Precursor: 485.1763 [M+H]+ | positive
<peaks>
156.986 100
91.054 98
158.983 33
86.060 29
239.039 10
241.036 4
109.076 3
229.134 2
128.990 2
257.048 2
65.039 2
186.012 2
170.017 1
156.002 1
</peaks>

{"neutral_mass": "484.1677", "candidate_formulas": "C24H33ClO6S (+0.8 ppm), C25H26ClFN4O3 (+2.6 ppm), C21H31ClF2O8 (+3.0 ppm), C17H33Cl2F3N4O2S (+7.6 ppm), C13H35ClFN8O2PS2 (-9.2 ppm); 355 CHNOPSFCl formulas within 10 ppm", "formula": "C25H26ClFN4O3", "fragments": "239.039 C11H9ClFN2O+, 156.986 C7H3ClFO+, 91.054 C7H7+, 86.060 C4H8NO+", "diagnostic_ions": "91.054 = benzyl/tropylium", "groups": "amide; benzene ring; morpholine; pyrazole; aryl fluoride; aryl chloride", "smiles": "Cc1nn(Cc2ccccc2)c(C)c1C1COCCN1C(=O)CNC(=O)c1c(F)cccc1Cl", "instrument": "Bruker timsTOF Pro 2", "collision_energy": "60 eV", "ccs": "203.5"}
